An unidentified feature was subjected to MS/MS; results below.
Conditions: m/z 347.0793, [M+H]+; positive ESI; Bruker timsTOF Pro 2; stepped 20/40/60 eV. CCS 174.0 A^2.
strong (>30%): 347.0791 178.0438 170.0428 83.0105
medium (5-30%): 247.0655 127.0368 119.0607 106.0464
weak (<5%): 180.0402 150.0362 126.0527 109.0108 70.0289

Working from [M+H]+: M = 347.0793 - 1.0073 = 346.0720 Da.
Formula: C13H13F3N4O2S, +2.6 ppm, RDBE 8 (one of 117 candidates at 10 ppm).
What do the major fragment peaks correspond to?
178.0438 C8H8N3S+, loss of C5H6F3NO2
170.0428 C5H7F3NO2+, loss of C8H7N3S
106.0464 C4H6F2N+, loss of C9H8FN3O2S
83.0105 C2H2F3+, loss of C11H12N4O2S
Rough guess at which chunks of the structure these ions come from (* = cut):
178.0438 *Sc1ncn(-c2ccccc2)n1
170.0428 *CCNC(=O)OCC(F)(F)F
83.0105 *CC(F)(F)F
Pretty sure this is n1cn(-c2ccccc2)nc1SCCNC(=O)OCC(F)(F)F - formula checks out as C13H13F3N4O2S.
